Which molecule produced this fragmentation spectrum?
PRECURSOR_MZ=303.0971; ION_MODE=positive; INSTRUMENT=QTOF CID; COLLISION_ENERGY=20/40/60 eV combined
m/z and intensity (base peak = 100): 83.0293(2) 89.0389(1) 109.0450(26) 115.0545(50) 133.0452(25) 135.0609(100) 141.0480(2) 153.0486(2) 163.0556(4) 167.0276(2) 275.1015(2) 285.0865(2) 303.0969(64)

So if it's [M+H]+, the molecule itself is 303.0971 - 1.0073 = 302.0898 Da.
Taking C16H15FN2OS from the 52 candidates at 10 ppm (+3.0 ppm error, RDBE 10).
Product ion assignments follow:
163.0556 C10H8FO+, loss of C6H8N2S
135.0609 C9H8F+, loss of C7H8N2OS
133.0452 C9H6F+, loss of C7H10N2OS
115.0545 C9H7+, loss of C7H9FN2OS
109.0450 C7H6F+, loss of C9H10N2OS; fluorobenzyl
Fragment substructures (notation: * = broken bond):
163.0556 *C(=O)C1(c2ccc(F)cc2)CC1
135.0609 *C1(c2ccc(F)cc2)CC1
133.0452 *C1(c2ccc(F)cc2)CC1
115.0545 *c1ccc(C2(*)CC2)cc1
The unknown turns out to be N-(4-cyclopropyl-1,3-thiazol-2-yl)-1-(4-fluorophenyl)cyclopropane-1-carboxamide; its formula is C16H15FN2OS and its SMILES is O=C(Nc1nc(C2CC2)cs1)C1(c2ccc(F)cc2)CC1.
